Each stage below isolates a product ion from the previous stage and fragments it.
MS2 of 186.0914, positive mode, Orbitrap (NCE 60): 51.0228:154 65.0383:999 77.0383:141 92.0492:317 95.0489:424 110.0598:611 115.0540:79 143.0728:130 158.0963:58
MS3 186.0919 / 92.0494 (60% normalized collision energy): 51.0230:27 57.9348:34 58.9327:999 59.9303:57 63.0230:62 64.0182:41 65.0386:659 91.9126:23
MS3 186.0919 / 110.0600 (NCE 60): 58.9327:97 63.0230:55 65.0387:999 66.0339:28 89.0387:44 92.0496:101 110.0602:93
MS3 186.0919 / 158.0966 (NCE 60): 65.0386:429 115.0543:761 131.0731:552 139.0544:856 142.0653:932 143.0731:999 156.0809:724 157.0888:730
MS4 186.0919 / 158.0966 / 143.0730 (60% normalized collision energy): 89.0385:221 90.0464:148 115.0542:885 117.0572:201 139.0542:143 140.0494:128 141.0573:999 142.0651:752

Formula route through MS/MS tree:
C12H12NO+, minus C6H6O gives C6H6N+
C12H12NO+, minus C6H4 gives C6H8NO+
C12H12NO+, minus CO gives C11H12N+, minus CH3 gives C10H9N+
1. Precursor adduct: [M+H]+
2. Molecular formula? C12H11NO
3. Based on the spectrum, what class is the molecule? Pyridines and derivatives / Hydropyridines
4. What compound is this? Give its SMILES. c1(C)ccc(=O)n(-c2ccccc2)c1
5. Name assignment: Pirfenidone
